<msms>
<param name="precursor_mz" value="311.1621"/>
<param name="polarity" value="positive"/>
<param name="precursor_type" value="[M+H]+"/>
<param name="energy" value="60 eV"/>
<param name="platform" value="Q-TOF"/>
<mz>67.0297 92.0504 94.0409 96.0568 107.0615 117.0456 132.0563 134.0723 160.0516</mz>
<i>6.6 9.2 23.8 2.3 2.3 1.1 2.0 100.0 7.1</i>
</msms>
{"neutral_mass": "310.1542", "precursor_ion": "C16H19N6O+", "fragments": "160.0516 C8H6N3O+, 134.0723 C7H8N3+, 94.0409 C4H4N3+", "formula": "C16H18N6O", "rdbe": "11", "smiles": "CC(C)(C)n1c(NC(=O)c2nccnc2N)nc2ccccc21", "name": "3-amino-N-(1-tert-butyl-1H-1,3-benzodiazol-2-yl)pyrazine-2-carboxamide"}
